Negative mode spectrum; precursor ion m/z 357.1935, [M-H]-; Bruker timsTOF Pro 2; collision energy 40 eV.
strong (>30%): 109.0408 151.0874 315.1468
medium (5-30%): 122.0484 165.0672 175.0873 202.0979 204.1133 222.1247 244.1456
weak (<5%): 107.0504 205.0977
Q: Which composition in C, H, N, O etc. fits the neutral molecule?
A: C19H26N4O3
Q: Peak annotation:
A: 315.1468 C16H19N4O3-; 151.0874 C8H11N2O-; 109.0408 C5H5N2O-
Q: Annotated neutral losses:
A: C3H6 (propene) to 315.1468
Q: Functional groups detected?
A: amide; alcohol
Q: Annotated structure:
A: C(=O)(NCC1CC(c2nc(C3CC3)no2)CC1O)c1cccn1C(C)C
